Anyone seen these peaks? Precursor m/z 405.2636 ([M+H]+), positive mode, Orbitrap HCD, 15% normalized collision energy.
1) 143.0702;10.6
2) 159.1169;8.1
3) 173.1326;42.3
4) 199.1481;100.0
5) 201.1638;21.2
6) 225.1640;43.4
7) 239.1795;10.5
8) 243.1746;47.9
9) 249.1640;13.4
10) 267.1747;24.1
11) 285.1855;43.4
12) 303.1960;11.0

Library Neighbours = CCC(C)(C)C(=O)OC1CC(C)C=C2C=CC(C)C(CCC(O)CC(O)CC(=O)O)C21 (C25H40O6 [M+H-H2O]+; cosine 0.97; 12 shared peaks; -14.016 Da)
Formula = C24H36O5
Precursor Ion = C24H37O5+
Class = Delta valerolactones
Np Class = Polyketides; Cyclic polyketides; Monacolins and Monacolin derivatives
Name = lovastatin
Smiles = O1C(=O)CC(O)CC1CCC1C(C)C=CC2=CC(C)CC(OC(=O)C(C)CC)C21
